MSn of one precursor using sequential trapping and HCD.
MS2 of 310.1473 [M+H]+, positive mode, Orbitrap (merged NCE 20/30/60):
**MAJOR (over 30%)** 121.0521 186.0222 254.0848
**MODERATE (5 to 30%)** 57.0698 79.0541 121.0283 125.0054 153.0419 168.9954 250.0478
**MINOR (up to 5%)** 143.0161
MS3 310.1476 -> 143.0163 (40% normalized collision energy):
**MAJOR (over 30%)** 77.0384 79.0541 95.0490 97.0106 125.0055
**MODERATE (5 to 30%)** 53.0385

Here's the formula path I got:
C16H24NO3S+ -(C10H17NO)-> C6H7O2S+
1. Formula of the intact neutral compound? C16H23NO3S
2. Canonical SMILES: CC(C)(C)NC(=O)c1ccc(S(=O)(=O)C2CCCC2)cc1
